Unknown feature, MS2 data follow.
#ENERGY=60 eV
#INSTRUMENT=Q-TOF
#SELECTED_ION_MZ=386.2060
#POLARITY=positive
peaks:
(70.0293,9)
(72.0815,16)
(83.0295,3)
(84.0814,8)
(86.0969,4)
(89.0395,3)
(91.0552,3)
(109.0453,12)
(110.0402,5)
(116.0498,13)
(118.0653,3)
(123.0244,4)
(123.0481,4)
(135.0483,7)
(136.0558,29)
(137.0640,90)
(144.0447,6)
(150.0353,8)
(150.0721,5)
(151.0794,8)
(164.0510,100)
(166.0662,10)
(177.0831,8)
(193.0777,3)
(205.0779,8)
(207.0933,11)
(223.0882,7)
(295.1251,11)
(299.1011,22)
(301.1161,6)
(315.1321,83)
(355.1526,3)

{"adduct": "[M+H]+", "formula": "C19H26F3N3O2", "groups": "amide, tertiary amine, aniline nitrogen, benzene ring, piperazine, morpholine, aryl fluoride", "smiles": "CCN1CCN(c2ccc(C(=O)N3CCOCC3CC(F)F)cc2F)CC1", "name": "3-(2,2-difluoroethyl)-4-[4-(4-ethylpiperazin-1-yl)-3-fluorobenzoyl]morpholine"}
